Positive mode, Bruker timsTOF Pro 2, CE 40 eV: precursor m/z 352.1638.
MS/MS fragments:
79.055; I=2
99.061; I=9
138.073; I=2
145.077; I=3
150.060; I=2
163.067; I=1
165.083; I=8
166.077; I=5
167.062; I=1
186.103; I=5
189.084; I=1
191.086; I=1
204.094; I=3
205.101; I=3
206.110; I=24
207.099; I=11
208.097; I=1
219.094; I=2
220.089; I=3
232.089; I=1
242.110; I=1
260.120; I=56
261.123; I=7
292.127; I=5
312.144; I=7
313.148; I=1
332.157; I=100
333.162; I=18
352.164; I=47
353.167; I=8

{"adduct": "[M+H]+", "formula": "C18H20F3N3O", "smiles": "Cc1cc(C)n(-c2ccc(NC(=O)C3CCC(F)(F)CC3)cc2F)n1", "name": "N-[4-(3,5-dimethyl-1H-pyrazol-1-yl)-3-fluorophenyl]-4,4-difluorocyclohexane-1-carboxamide"}
